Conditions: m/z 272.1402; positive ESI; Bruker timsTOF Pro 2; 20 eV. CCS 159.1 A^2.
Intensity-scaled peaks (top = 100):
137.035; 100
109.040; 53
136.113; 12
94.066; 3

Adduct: [M+H]+
Formula: C15H17N3O2
Smiles: CC(C)N(C(=O)Cn1ncccc1=O)c1ccccc1
